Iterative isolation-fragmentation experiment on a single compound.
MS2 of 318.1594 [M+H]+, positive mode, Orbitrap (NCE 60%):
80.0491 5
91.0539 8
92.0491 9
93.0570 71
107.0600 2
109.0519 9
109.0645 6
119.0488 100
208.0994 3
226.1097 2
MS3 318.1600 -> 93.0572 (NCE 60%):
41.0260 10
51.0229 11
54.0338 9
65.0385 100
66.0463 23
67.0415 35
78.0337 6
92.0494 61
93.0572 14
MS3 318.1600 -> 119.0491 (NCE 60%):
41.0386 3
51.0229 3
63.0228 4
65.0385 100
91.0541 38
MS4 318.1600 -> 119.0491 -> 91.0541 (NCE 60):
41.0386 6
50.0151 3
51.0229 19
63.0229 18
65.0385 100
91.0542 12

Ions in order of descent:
C20H20N3O+ -(C14H13N2O)-> C6H7N+
C20H20N3O+ -(C12H13N3)-> C8H7O+ -(CO)-> C7H7+
FORMULA	C20H19N3O
SMILES	Cc1cccc(C(=O)Nc2ccc(NCc3cccnc3)cc2)c1
